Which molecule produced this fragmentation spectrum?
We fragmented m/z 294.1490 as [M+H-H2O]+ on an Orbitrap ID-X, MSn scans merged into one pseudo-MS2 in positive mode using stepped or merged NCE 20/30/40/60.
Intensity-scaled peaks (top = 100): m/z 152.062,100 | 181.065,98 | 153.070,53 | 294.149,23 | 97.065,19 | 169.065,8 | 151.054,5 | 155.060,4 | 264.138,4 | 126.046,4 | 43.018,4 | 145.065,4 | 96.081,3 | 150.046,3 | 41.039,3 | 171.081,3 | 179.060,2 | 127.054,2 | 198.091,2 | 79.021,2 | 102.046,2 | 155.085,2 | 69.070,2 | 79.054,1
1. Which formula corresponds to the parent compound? C19H21NO3
2. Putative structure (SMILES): O=C(NCC1(O)CCOCC1)c1ccc(-c2ccccc2)cc1
